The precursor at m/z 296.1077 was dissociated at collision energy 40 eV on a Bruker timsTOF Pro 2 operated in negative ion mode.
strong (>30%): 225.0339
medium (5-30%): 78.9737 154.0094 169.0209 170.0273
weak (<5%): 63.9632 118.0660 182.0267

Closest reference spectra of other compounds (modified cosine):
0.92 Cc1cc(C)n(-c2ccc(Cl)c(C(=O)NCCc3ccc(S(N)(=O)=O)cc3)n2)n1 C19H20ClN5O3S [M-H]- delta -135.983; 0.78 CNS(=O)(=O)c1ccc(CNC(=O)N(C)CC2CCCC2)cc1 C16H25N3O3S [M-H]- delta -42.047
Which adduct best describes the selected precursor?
[M-H]-
Formulas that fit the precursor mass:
C13H19N3O3S (+0.9 ppm), C21H15NO (-1.3 ppm), C16H15F4N (+3.1 ppm), C14H20NO4P (+6.7 ppm), C13H16FN3O4 (+8.4 ppm); 33 CHNOPSFCl formulas within 10 ppm
Identify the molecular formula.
C13H19N3O3S
Assigned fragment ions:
225.0339 C9H9N2O3S-, 182.0267 C8H8NO2S-, 170.0273 C7H8NO2S-, 169.0209 C7H7NO2S-, 78.9737 HNO2S-
Neutral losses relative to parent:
C4H9N (pyrrolidine) to 225.0339
Inferred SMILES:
NS(=O)(=O)c1ccc(CCNC(=O)N2CCCC2)cc1
